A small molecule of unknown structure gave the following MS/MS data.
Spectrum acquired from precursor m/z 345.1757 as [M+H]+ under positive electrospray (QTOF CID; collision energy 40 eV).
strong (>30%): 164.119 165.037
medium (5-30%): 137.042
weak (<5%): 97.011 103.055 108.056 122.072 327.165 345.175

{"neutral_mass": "344.1671", "precursor_ion": "C18H25N4OS+", "fragments": "165.037 C9H9OS+, 164.119 C9H14N3+, 137.042 C8H9S+, 122.072 C6H8N3+", "formula": "C18H24N4OS", "rdbe": "9", "groups": "amide, thiophene", "smiles": "O=C(NCCc1nnc2n1CCCCC2)c1csc2c1CCCC2"}
